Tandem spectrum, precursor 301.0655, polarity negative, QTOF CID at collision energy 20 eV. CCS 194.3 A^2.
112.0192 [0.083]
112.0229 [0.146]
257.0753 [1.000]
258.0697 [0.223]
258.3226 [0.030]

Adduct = [M-H]-
Candidate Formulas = C15H14N2O3S (+0.9 ppm), C23H10O (-1.3 ppm), C13H16F2N2S2 (+1.6 ppm), C12H12F2N2O5 (+4.5 ppm); 60 CHNOPSFCl formulas within 10 ppm
Formula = C15H14N2O3S
Fragments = 257.0753 C14H13N2OS-; 112.0229 C5H6NS-; 112.0192 C8H2N-
Rdbe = 10
Smiles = Cc1nc(CC(=O)N2CC(C(=O)O)c3ccccc32)cs1
